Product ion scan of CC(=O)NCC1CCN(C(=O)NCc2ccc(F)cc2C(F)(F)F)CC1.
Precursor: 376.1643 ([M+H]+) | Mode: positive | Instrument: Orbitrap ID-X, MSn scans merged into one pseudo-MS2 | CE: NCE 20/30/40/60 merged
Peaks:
376.1659:4 183.1129:84[C9H15N2O2+] 157.1334:67[C8H17N2O+] 141.1021:46[C7H13N2O+] 124.0756:6[C7H10NO+] 112.0756:3[C6H10NO+] 98.0963:100[C6H12N+] 82.0650:8[C5H8N+] 81.0698:11[C6H9+] 79.0542:12[C6H7+] 72.0443:23[C3H6NO+] 69.0698:6[C5H9+] 69.0572:4[C4H7N+] 68.0494:6[C4H6N+] 56.0495:6[C3H6N+] 53.0386:4[C4H5+] 44.0495:4[C2H6N+] 43.0179:29[C2H3O+] 41.0386:5[C3H5+]
